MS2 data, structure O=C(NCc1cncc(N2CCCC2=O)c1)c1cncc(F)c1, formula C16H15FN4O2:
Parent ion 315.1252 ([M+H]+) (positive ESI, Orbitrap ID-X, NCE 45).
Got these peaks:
#m/z|Intensität|Zuordnung
315.125|6.2|C16H16FN4O2+
175.087|100.0|C10H11N2O+
163.087|2.0|C9H11N2O+
148.076|4.1|
147.092|6.3|C9H11N2+
133.076|5.0|C8H9N2+
130.065|2.2|C9H8N+
124.019|6.2|C6H3FNO+
